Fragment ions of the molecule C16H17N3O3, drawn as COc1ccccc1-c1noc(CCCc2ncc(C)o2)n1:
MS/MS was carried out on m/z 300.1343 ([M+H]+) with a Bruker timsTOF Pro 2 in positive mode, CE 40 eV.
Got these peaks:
strong (>30%): 124.076 [C7H10NO+]
medium (5-30%): 96.045 [C5H6NO+] 96.081 [C6H10N+] 110.061 [C6H8NO+] 152.071
Collision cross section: 167.5
